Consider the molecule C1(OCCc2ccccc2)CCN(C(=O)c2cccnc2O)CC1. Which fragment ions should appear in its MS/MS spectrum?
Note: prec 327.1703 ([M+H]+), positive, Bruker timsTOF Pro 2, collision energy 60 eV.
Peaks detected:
[122.024,100] [C6H4NO2+];
[94.029,52] [C5H4NO+];
[84.082,7] [C5H10N+];
[105.070,3] [C8H9+];
[66.035,3] [C4H4N+];
[103.055,2] [C8H7+];
[67.019,2] [C4H3O+]
Ion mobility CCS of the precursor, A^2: 175.1
